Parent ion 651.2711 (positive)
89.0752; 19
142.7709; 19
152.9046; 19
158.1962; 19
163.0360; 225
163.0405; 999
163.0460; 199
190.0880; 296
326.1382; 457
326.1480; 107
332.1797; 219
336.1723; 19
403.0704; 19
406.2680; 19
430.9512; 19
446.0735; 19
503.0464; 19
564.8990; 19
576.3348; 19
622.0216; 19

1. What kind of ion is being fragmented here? [2M+H]+
2. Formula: C19H19NO4
3. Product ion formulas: 326.1382 C19H20NO4+; 190.0880 C11H12NO2+; 163.0405 C9H7O3+
4. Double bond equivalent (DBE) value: 11
5. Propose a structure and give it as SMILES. CC1CCN(C(=O)c2ccc3c(c2)OCCO3)c2c(O)cccc21
6. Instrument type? Bruker timsTOF Pro 2
7. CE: 60 eV
8. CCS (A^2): 238.7
